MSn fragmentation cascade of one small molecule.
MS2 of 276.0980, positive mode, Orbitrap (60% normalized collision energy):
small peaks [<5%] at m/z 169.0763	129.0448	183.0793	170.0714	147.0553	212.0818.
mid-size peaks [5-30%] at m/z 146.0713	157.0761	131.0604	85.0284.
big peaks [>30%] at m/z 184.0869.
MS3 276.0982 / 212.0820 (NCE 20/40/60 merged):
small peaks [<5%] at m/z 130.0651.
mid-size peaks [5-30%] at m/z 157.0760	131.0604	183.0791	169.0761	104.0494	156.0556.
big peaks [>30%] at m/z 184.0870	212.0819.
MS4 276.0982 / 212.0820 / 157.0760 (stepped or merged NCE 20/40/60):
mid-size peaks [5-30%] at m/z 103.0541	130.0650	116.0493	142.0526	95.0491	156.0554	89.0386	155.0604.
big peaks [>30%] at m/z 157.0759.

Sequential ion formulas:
C13H14N3O4+, minus CH4O3 gives C12H10N3O+, minus C2HNO gives C10H9N2+
{"adduct": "[M+H]+", "formula": "C13H13N3O4", "smiles": "O=C(O)CCC(Nc1ncnc2ccccc12)C(=O)O"}
